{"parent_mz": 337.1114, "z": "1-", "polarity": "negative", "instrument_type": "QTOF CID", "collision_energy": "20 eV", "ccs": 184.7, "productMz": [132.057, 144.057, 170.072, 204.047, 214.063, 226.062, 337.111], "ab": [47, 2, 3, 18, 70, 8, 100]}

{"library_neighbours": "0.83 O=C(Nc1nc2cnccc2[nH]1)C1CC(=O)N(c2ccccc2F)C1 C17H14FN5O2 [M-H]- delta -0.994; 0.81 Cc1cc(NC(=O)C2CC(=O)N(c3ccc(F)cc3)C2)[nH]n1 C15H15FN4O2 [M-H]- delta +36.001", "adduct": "[M-H]-", "formula": "C18H15FN4O2", "fragments": "226.062 C12H8N3O2-; 214.063 C11H8N3O2-; 204.047 C11H7FNO2-; 170.072 C10H8N3-; 132.057 C7H6N3-", "smiles": "O=C(Nc1nc2ccccc2[nH]1)C1CC(=O)N(c2ccccc2F)C1"}
